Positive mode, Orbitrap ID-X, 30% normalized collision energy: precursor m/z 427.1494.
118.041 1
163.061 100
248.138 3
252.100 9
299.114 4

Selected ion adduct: [M]+
Possible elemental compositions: C28H23ClFN (-0.8 ppm), C20H21N5O6 (+1.8 ppm), C18H26N3O7P (-2.1 ppm); 95 CHNOPSFCl formulas within 5 ppm
Write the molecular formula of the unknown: C20H21N5O6
Which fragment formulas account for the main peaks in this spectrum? 163.061 C7H7N4O+
Title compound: (2S)-2-[[4-[2-(4-hydroxy-2-imino-1,7-dihydropyrrolo[2,3-d]pyrimidin-5-yl)ethyl]benzoyl]amino]pentanedioic acid
Translate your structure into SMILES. Nc1nc(=O)c2c(CCc3ccc(C(=O)NC(CCC(=O)O)C(=O)O)cc3)c[nH]c2[nH]1
